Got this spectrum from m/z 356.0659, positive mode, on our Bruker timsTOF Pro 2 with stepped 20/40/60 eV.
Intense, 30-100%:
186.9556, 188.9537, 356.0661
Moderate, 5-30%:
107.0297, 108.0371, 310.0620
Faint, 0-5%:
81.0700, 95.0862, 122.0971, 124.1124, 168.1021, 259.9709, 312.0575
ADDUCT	[M+H]+
FORMULA	C16H19BrFNO2
PRECURSOR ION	C16H20BrFNO2+
NEUTRAL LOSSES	CH2O2 (formic acid (or H2O + CO)) to 310.0620
SMILES	O=C(O)C1CC2CCCCC2N1Cc1ccc(Br)cc1F
